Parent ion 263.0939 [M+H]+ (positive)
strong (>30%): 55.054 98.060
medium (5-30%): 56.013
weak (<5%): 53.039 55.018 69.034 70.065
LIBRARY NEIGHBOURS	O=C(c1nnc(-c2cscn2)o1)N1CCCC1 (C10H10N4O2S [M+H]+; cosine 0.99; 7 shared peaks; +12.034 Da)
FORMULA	C12H11FN4O2
SMILES	O=C(c1nnc(-c2ccc(F)cn2)o1)N1CCCC1
INSTRUMENT	Orbitrap ID-X
COLLISION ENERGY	60% (normalized)
